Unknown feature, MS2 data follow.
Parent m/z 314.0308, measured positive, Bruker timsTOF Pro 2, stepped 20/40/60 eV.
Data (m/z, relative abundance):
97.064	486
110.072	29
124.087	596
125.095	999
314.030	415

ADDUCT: [M+H]+
FORMULA: C12H13BrFN3O
SMILES: CCn1c(C)nnc1COc1cc(F)cc(Br)c1
